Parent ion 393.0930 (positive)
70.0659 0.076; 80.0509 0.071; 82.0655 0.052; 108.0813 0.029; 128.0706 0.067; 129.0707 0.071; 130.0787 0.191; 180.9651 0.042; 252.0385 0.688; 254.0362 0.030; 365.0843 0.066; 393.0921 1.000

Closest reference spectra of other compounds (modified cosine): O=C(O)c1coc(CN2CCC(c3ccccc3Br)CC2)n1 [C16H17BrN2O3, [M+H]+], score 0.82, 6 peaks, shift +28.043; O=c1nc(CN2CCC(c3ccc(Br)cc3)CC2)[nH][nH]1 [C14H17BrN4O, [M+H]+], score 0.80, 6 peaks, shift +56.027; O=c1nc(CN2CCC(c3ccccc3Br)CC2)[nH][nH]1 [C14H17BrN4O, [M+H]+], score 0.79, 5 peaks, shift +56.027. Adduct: [M+H]+. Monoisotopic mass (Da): 392.0848. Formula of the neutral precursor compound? C17H21BrN4O2. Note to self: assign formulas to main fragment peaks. 252.0385 C12H15BrN+, 130.0787 C10H10+, 70.0659 C4H8N+. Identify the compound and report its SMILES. O=C(O)Cn1cc(CCN2CCC(c3cccc(Br)c3)CC2)nn1. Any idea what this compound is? 2-(4-{2-[4-(3-bromophenyl)piperidin-1-yl]ethyl}-1H-1,2,3-triazol-1-yl)acetic acid. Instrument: Bruker timsTOF Pro 2. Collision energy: stepped 20/40/60 eV. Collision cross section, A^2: 193.0.
